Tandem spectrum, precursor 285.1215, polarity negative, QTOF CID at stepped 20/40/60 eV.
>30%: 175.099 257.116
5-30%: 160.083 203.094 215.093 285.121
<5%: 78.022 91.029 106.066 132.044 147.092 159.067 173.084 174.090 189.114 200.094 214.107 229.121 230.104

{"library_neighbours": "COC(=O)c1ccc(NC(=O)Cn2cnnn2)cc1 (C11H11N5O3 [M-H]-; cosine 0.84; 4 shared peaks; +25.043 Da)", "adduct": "[M-H]-", "candidate_formulas": "C12H14N8O (-1.0 ppm), C9H20F2N4O2S (+4.4 ppm), C11H19ClN6O (-7.4 ppm), C14H20F2N2S (-9.6 ppm); 28 CHNOPSFCl formulas within 10 ppm", "formula": "C12H14N8O", "smiles": "CC(C)c1nnc2ccc(NC(=O)Cn3cnnn3)cn12"}
